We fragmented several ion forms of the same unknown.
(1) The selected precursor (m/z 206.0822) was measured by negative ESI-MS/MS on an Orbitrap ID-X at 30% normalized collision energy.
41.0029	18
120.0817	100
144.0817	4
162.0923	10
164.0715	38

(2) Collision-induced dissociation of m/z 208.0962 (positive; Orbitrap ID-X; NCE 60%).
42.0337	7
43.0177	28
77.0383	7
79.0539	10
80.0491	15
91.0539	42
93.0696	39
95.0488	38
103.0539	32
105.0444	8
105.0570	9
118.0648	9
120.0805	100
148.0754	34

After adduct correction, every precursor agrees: 207.0895 from 206.0822 as [M-H]-, 207.0889 from 208.0962 as [M+H]+.
FORMULA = C11H13NO3
FRAGMENTS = from the [M+H]+ precursor, 148.0754 C9H10NO+; 120.0805 C8H10N+; 103.0539 C8H7+; 93.0696 C7H9+; 91.0539 C7H7+
SMILES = c1c(C)cc(C(=O)O)c(NC(C)=O)c1C
NAME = 2-acetamido-3,5-dimethylbenzoic acid
